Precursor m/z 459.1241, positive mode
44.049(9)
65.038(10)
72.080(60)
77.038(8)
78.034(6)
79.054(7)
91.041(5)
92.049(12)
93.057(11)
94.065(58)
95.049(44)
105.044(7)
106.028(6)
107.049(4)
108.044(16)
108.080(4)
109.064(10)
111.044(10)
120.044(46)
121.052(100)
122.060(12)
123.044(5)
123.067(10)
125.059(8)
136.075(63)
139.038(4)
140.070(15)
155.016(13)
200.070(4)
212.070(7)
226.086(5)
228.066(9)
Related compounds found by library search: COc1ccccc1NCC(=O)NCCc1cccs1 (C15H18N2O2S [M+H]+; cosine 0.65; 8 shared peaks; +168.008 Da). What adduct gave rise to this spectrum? [M+H]+. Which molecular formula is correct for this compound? C19H26N2O7S2. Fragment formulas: 155.016 C7H7O2S+; 122.060 C7H8NO+; 121.052 C7H7NO+; 120.044 C7H6NO+; 95.049 C6H7O+; 94.065 C6H8N+; 92.049 C6H6N+; 72.080 C4H10N+. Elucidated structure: CCN(CC)S(=O)(=O)c1ccc(OC)c(NS(=O)(=O)c2cc(OC)ccc2OC)c1. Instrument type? Orbitrap ID-X. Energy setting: NCE 60.
